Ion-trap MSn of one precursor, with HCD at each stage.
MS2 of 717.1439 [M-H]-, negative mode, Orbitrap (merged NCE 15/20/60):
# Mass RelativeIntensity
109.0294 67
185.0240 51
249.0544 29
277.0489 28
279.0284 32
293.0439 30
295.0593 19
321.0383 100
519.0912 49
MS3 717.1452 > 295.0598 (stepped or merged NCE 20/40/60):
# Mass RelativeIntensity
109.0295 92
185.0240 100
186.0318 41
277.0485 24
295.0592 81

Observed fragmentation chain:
C36H29O16- -(C19H18O11)-> C17H11O5-
FORMULA: C36H30O16
SMILES: O=C(C=Cc1ccc(O)c2c1C(C(=O)OC(Cc1ccc(O)c(O)c1)C(=O)O)C(c1ccc(O)c(O)c1)O2)OC(Cc1ccc(O)c(O)c1)C(=O)O
NAME: Salvianolic acid B
